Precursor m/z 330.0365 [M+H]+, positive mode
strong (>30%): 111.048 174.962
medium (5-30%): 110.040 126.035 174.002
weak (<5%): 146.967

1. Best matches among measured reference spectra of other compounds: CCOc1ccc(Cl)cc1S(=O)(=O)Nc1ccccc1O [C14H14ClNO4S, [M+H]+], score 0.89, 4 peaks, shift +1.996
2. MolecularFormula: C14H13ClFNO3S
3. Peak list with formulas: 174.962 C6H4ClO2S+, 174.002 C6H5FNO2S+, 110.040 C6H5FN+
4. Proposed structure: O=S(=O)(Nc1ccc(F)cc1)c1cc(Cl)ccc1OCC
5. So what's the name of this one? 5-chloro-2-ethoxy-N-(4-fluorophenyl)benzene-1-sulfonamide
6. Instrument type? Bruker timsTOF Pro 2
7. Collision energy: 20 eV
8. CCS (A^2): 167.3
